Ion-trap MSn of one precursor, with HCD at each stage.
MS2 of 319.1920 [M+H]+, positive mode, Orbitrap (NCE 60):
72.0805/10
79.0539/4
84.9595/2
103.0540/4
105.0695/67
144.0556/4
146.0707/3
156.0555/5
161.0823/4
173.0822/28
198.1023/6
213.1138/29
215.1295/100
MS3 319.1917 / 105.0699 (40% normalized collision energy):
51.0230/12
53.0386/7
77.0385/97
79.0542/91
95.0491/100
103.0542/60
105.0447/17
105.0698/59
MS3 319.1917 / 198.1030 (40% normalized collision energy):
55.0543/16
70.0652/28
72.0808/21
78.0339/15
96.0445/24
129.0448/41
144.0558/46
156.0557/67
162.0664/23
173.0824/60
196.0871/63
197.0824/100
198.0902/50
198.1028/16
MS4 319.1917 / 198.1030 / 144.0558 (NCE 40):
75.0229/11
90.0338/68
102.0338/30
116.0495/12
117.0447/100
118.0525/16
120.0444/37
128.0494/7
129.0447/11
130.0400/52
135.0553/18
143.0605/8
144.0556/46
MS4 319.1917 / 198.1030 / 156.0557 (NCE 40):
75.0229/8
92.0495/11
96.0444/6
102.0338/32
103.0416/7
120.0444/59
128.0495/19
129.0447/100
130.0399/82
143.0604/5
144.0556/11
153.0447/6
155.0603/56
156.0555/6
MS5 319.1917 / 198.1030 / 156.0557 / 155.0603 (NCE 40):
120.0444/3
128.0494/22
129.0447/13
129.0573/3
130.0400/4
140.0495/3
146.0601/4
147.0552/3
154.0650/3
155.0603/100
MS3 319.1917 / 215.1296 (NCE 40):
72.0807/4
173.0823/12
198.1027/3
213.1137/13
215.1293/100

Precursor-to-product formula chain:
C20H23N4+, minus C12H14N4 gives C8H9+
C20H23N4+, minus C8H11N gives C12H12N3+, minus C4H6 gives C8H6N3+
C20H23N4+, minus C8H11N gives C12H12N3+, minus C3H6 gives C9H6N3+
C20H23N4+, minus C8H8 gives C12H15N4+
- State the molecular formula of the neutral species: C20H22N4
- Connectivity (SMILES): CC(Nc1nc(N2CCCC2)nc2ccccc12)c1ccccc1
- What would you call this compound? importazole
